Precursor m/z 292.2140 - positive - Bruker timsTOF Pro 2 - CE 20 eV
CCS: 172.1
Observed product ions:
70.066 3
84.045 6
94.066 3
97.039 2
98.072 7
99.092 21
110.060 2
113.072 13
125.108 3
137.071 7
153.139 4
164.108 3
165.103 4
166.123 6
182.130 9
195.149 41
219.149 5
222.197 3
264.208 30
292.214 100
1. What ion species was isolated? [M+H]+
2. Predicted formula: C15H25N5O
3. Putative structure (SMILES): CCn1nncc1CNC1CC(=O)N(C2CCCCC2)C1
